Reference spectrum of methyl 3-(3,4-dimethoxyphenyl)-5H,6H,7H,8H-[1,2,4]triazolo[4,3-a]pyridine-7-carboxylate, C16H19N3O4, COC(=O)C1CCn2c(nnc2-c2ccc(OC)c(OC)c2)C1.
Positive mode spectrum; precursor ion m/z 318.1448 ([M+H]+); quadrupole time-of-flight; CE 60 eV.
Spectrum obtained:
Product m/z | 78.034 | 95.061 | 120.045 | 148.040 | 164.071 | 184.088 | 186.103 | 196.087 | 212.083 | 214.098 | 216.077 | 240.077 | 242.093 | 272.103 | 274.119 | 302.115
I | 66 | 115 | 122 | 173 | 81 | 258 | 300 | 87 | 144 | 539 | 81 | 144 | 999 | 80 | 69 | 450
